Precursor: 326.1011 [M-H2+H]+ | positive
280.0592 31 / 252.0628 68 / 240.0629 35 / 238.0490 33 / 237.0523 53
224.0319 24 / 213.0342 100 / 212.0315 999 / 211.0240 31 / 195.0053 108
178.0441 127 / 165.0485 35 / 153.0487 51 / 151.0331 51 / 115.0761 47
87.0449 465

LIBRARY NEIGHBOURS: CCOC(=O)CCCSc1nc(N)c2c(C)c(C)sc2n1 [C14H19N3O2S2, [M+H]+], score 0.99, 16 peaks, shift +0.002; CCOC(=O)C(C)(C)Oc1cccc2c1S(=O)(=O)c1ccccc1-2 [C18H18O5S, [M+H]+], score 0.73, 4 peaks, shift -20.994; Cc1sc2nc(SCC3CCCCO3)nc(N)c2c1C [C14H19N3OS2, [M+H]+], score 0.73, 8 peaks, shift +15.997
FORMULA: C18H17NO5
FRAGMENTS: 280.0592 C16H10NO4+, 252.0628 C15H10NO3+, 237.0523 C15H9O3+, 212.0315 C12H6NO3+, 87.0449 C4H7O2+
SMILES: O=C(O)C1CN(C(=O)c2cccc(Oc3ccccc3)c2)CCO1
INSTRUMENT: Bruker timsTOF Pro 2
COLLISION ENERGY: 40 eV
CCS: 174.0
